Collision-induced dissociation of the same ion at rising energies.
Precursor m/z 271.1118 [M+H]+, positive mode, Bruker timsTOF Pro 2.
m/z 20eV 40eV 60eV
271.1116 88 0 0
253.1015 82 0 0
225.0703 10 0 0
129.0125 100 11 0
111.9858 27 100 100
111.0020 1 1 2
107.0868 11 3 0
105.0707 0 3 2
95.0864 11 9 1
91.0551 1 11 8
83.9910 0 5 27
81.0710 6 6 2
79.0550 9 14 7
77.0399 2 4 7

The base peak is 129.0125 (C4H5N2OS+) when the collision energy is low and 111.9858 (C4H2NOS+) when it is high.
Fragment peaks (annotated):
253.1015 C12H17N2O2S+; 225.0703 C10H13N2O2S+; 129.0125 C4H5N2OS+; 111.9858 C4H2NOS+; 107.0868 C8H11+; 95.0864 C7H11+; 91.0551 C7H7+; 83.9910 C3H2NS+
Elemental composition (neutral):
C12H18N2O3S
Structure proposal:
O=C(NC(CCO)C1CCOCC1)c1cscn1
